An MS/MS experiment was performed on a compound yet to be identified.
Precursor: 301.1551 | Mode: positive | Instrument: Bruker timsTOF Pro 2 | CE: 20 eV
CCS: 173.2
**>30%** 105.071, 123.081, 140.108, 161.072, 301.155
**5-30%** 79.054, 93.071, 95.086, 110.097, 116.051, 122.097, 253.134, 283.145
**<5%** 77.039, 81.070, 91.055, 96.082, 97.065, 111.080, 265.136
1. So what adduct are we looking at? [M+H]+
2. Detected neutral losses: H2O (water) to 283.145
3. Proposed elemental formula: C17H20N2O3
4. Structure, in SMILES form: C1(O)CC(NC(=O)Cc2cccc(C#N)c2)C12CCOCC2
5. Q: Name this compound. 2-(3-cyanophenyl)-N-[(1R,3R)-3-hydroxy-7-oxaspiro[3.5]nonan-1-yl]acetamide
